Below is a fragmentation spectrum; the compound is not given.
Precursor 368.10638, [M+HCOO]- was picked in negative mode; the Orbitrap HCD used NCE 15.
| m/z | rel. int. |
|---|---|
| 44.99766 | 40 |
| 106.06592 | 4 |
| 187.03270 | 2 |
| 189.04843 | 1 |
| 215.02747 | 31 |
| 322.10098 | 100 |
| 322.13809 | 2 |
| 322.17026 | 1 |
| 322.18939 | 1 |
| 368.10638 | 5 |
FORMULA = C18H17N3OS
SMILES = Cc1cccc(NC(=O)NCc2cncc(-c3ccsc3)c2)c1
